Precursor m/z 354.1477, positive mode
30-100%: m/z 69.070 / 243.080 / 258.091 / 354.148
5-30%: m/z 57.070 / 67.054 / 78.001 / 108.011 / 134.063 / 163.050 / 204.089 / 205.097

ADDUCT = [M+H]+
CANDIDATE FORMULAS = C11H21ClF5N5 (-0.4 ppm), C16H23N3O4S (-1.4 ppm), C16H26ClF2NOS (+3.6 ppm); 33 CHNOPSFCl formulas within 5 ppm
FORMULA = C16H23N3O4S
FRAGMENTS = 258.091 C10H16N3O3S+; 134.063 C5H12NOS+; 108.011 C2H6NO2S+; 69.070 C5H9+; 57.070 C4H9+
SMILES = CCCCN(C)S(=O)(=O)c1cc(-c2nnc(C3CCCC3)o2)co1
INSTRUMENT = Orbitrap ID-X
COLLISION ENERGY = NCE 45
